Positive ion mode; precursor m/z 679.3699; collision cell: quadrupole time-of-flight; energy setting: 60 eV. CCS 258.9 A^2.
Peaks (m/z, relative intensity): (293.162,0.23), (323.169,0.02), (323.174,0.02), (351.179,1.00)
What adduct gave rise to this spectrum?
[2M+Na]+
Q: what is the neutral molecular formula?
C18H24N4O2
Structure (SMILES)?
Cc1ccc(C(=O)NC2CCCCC2n2cc(CO)nn2)c(C)c1
